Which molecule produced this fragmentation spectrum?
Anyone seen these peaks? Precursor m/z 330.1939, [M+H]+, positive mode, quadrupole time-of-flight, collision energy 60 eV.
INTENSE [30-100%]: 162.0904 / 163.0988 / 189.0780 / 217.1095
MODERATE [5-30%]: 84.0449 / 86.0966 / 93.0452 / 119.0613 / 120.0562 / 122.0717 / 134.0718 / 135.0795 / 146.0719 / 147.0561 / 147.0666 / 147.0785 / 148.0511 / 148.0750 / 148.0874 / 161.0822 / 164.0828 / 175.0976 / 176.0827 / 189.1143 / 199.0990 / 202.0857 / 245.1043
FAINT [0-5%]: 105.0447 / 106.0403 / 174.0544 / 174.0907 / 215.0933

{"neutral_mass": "329.1852", "precursor_ion": "C17H24N5O2+", "formula": "C17H23N5O2", "smiles": "C1C(=O)N(CC(C)C)CC1C(=O)Nc1cnc2c(c1)c(C)nn2C", "name": "N-{1,3-dimethyl-1H-pyrazolo[3,4-b]pyridin-5-yl}-1-(2-methylpropyl)-5-oxopyrrolidine-3-carboxamide"}
